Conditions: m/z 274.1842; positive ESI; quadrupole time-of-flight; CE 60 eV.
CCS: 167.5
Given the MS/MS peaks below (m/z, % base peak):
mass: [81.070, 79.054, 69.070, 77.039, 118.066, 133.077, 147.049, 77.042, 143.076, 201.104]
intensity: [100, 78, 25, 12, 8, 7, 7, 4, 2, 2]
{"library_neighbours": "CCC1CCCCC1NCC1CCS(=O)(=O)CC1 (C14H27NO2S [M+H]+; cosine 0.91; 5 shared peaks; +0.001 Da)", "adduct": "[M+H]+", "neutral_mass": "273.1763", "formula": "C14H27NO2S", "smiles": "CC1CCC(NCC2CCS(=O)(=O)CC2)CC1C"}
